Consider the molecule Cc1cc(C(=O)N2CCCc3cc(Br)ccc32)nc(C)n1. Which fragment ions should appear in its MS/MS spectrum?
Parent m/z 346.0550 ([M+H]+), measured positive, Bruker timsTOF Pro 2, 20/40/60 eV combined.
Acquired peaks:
107.061	12	C6H7N2+
108.069	17	C6H8N2+
109.077	19	C6H9N2+
224.120	6	C14H14N3+
288.003	21
305.029	27
318.061	15	C15H17BrN3+
346.056	100	C16H17BrN3O+
CCS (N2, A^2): 174.5
